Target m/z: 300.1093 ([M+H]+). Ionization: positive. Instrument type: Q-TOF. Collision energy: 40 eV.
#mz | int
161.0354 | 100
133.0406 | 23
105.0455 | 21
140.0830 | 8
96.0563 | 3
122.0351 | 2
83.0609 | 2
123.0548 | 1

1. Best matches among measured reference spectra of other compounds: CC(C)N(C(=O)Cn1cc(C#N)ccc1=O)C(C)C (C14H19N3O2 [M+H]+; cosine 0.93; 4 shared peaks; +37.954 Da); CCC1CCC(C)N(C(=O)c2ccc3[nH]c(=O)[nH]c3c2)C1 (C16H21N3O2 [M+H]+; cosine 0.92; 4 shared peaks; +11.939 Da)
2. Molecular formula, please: C14H13N5O3
3. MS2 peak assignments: 140.0830 C6H10N3O+, 133.0406 C7H5N2O+, 105.0455 C6H5N2+
4. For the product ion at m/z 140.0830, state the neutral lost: C8H4N2O2
5. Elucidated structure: O=C1CCC(c2noc(-c3cccc4[nH]c(=O)[nH]c34)n2)CN1
